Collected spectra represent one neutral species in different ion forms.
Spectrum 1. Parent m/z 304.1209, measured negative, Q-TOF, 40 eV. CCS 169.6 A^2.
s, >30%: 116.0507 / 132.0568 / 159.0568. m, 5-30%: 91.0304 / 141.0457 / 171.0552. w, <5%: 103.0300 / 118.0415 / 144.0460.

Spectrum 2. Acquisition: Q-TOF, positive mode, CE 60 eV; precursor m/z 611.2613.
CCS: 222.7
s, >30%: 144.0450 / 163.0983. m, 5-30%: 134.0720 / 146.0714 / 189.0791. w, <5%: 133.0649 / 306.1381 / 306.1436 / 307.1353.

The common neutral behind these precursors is 305.1282 from 304.1209 as [M-H]-, 305.1270 from 611.2613 as [2M+H]+.
Question: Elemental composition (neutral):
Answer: C17H15N5O
Question: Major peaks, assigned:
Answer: from the [M-H]- precursor, 171.0552 C10H7N2O-; 159.0568 C9H7N2O-; 141.0457 C9H5N2-; 132.0568 C7H6N3-; 116.0507 C8H6N-
Question: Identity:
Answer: N-(2-{[1,2,4]triazolo[4,3-a]pyridin-3-yl}ethyl)-1H-indole-2-carboxamide
Question: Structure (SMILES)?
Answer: O=C(NCCc1nnc2ccccn12)c1cc2ccccc2[nH]1
